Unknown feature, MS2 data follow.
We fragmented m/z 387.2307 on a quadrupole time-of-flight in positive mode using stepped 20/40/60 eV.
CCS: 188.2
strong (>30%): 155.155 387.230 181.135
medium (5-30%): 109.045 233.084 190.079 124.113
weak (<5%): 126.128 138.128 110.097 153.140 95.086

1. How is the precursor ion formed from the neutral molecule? [M+H]+
2. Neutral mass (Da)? 386.2230
3. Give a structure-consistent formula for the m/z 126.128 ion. C8H16N+
4. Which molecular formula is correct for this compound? C20H27FN6O
5. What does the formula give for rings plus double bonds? 10
6. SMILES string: CN1CCCC2(CCN(C(=O)NCc3ncn(Cc4cccc(F)c4)n3)C2)C1
7. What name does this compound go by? N-({1-[(3-fluorophenyl)methyl]-1H-1,2,4-triazol-3-yl}methyl)-7-methyl-2,7-diazaspiro[4.5]decane-2-carboxamide
